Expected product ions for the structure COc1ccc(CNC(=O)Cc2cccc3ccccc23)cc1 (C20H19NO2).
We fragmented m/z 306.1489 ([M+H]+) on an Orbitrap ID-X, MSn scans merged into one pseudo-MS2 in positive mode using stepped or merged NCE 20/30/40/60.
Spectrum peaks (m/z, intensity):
strong (>30%): 78.046 121.065
medium (5-30%): 77.038 91.054 95.049 152.062 153.070 170.096
